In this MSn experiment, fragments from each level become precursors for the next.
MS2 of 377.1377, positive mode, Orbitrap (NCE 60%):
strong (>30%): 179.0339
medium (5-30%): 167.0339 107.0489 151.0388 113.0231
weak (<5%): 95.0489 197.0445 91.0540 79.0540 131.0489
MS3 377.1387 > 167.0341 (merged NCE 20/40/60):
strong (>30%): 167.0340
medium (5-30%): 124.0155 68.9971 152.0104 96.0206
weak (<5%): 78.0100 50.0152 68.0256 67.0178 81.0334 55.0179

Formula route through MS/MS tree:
C23H21O5+ -(C15H14O)-> C8H7O4+
1. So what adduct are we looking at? [M+H]+
2. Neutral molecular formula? C23H20O5
3. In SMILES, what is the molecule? COc1cc(O)c(Cc2ccccc2O)c(O)c1C(=O)C=Cc1ccccc1
